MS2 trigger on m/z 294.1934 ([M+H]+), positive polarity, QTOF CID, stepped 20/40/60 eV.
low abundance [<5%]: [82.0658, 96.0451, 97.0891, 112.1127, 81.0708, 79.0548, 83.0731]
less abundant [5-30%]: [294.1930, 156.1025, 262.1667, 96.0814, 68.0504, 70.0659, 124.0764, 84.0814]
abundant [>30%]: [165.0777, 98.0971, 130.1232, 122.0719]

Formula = C14H23N5O2
Smiles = COC1(C)CCCN(C(=O)NCc2nc(C3CC3)n[nH]2)C1
